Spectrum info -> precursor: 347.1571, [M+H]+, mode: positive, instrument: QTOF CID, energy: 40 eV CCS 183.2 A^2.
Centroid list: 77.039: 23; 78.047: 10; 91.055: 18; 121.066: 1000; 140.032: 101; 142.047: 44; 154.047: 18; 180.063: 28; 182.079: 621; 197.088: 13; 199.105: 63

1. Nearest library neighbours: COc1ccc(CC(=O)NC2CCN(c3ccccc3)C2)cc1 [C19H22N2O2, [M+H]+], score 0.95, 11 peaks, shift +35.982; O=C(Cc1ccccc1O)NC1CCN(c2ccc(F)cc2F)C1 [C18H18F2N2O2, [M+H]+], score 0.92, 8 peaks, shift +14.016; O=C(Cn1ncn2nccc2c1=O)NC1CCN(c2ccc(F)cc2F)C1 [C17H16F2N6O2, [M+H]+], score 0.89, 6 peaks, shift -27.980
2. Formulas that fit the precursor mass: C19H20F2N2O2 (+1.6 ppm), C11H27N2O8P (-2.0 ppm), C9H18F4N8O2 (+2.7 ppm), C18H28Cl2O2 (+9.2 ppm), C17H28FO2PS (-9.7 ppm); 66 CHNOPSFCl formulas within 10 ppm
3. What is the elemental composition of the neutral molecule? C19H20F2N2O2
4. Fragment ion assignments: 199.105 C10H13F2N2+; 182.079 C10H10F2N+; 142.047 C7H6F2N+; 140.032 C7H4F2N+
5. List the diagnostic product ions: 77.039 = phenyl
6. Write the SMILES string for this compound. COc1ccc(CC(=O)NC2CCN(c3ccc(F)cc3F)C2)cc1
